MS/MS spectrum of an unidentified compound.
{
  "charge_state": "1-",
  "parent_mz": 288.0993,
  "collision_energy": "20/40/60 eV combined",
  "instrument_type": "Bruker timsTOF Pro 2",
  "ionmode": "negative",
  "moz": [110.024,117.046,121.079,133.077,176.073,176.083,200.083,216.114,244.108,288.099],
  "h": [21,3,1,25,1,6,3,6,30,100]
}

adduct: [M-H]-
formula: C14H15N3O4
name: 5-[1-(furan-3-carbonyl)piperidin-2-yl]-1H-pyrazole-4-carboxylic acid
smiles: O=C(O)c1cn[nH]c1C1CCCCN1C(=O)c1ccoc1
